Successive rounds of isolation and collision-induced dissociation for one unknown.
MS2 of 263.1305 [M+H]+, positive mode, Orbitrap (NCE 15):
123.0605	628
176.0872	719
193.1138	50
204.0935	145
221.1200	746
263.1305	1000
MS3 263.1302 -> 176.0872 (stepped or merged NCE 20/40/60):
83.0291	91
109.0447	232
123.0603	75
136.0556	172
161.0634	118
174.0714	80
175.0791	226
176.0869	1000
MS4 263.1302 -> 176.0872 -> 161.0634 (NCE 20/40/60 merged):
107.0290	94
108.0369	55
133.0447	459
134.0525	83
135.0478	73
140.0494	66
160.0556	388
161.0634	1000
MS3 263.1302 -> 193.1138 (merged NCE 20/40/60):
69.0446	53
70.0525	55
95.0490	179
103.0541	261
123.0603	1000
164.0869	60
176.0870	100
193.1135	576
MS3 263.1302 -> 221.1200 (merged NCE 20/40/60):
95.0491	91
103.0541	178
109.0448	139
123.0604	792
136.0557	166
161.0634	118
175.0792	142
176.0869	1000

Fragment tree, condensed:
C13H16FN4O+ -(C2H2O)-> C11H14FN4+
Formula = C13H15FN4O
Name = N-({1-[(2-fluoro-5-methylphenyl)methyl]-1H-1,2,3-triazol-4-yl}methyl)acetamide
Smiles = CC(=O)NCc1cn(Cc2cc(C)ccc2F)nn1
